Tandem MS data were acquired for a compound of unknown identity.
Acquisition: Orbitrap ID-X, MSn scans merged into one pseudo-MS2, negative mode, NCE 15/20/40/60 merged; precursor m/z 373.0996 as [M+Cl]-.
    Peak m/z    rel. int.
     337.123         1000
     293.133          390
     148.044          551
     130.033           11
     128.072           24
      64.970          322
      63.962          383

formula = C16H22N2O4S
smiles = O=C(O)C1CCCN(S(=O)(=O)N(Cc2ccccc2)C2CC2)C1
